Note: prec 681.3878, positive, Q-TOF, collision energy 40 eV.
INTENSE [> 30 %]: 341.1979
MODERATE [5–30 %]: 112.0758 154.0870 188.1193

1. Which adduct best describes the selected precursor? [2M+H]+
2. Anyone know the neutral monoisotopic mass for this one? 340.1899
3. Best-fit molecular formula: C19H24N4O2
4. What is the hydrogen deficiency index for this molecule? 10
5. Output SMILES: c1c(-c2cc(C)cc(C)c2)n[nH]c1NC(=O)C1CCN(C(C)=O)CC1
